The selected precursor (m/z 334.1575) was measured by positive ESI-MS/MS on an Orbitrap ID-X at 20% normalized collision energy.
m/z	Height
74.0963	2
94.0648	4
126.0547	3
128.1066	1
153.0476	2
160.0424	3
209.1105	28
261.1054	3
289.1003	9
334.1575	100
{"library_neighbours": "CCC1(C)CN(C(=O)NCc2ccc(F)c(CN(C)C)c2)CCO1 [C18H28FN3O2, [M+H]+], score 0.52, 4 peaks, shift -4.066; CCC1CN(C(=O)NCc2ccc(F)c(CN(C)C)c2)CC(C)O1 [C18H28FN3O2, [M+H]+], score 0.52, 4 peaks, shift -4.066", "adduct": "[M+H]+", "neutral_mass": "333.1511", "formula": "C17H23N3O2S", "smiles": "O=C1C(CC(=O)NCC)SC(=Nc2ccccc2)N1CCCC"}
